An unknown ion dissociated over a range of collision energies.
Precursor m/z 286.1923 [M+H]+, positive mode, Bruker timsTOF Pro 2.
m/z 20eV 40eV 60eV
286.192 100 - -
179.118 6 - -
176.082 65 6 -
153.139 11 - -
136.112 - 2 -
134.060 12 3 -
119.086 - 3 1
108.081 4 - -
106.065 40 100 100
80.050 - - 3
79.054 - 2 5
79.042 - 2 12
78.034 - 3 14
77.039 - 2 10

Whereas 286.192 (C17H24N3O+) is the most intense fragment under gentle conditions, 106.065 (C7H8N+) prevails under harsh ones.
1. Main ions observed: 176.082 C9H10N3O+, 153.139 C9H17N2+, 134.060 C8H8NO+, 106.065 C7H8N+, 79.042 C5H5N+, 78.034 C5H4N+
2. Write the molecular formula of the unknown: C17H23N3O
3. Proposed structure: CC1CC(C)CC(c2noc(C(C)c3cccnc3)n2)C1
